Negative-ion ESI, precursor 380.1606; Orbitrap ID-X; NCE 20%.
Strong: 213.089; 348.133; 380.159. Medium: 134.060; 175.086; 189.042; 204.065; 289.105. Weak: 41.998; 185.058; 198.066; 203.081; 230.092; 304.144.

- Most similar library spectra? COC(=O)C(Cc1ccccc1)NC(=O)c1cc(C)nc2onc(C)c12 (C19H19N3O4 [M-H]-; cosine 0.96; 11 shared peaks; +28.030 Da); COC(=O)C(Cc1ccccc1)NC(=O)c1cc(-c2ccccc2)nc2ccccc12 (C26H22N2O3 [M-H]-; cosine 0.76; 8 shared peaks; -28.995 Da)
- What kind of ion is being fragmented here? [M-H]-
- Molecular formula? C21H23N3O4
- Deduce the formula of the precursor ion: C21H22N3O4-
- Key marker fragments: 41.998 = cyanate
- Structure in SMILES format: COC(=O)C(Cc1ccccc1)NC(=O)c1cc(C(C)C)nc2onc(C)c12
- Identify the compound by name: EiM08-20111
